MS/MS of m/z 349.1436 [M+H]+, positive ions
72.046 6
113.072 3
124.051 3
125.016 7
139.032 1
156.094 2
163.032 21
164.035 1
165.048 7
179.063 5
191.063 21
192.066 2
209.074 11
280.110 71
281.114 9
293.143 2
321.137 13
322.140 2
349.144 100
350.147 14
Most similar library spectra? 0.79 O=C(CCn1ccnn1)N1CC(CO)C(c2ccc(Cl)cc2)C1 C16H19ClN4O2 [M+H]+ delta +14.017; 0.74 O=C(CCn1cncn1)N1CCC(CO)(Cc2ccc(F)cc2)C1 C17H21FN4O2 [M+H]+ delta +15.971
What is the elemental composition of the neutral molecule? C17H21ClN4O2
Precursor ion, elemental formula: C17H22ClN4O2+
Determine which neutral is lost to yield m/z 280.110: C2H3N3
Informative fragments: 125.016 = chlorobenzyl
Unsaturation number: 9
Functional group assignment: amide, benzene ring, aryl chloride
Can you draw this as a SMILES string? C(NC(=O)CCn1ccnn1)C1(c2cccc(Cl)c2)CCOCC1
Instrument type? Bruker timsTOF Pro 2
Collision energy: 20 eV
CCS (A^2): 179.0
